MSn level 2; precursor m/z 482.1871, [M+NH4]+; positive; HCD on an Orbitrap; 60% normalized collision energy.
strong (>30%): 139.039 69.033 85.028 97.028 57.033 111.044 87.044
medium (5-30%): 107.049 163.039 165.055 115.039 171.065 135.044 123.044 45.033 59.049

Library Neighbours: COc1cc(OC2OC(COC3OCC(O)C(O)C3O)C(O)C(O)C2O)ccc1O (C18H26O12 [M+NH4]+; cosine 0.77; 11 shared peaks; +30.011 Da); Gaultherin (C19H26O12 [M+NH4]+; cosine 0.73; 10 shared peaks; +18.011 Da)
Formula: C19H28O13
Fragments: 139.039 C7H7O3+; 97.028 C5H5O2+; 85.028 C4H5O2+; 69.033 C4H5O+; 57.033 C3H5O+
Class: Organic oxygen compounds > Organooxygen compounds > Carbohydrates and carbohydrate conjugates
Smiles: COc1cc(OC2OC(COC3OCC(O)(CO)C3O)C(O)C(O)C2O)cc(OC)c1O
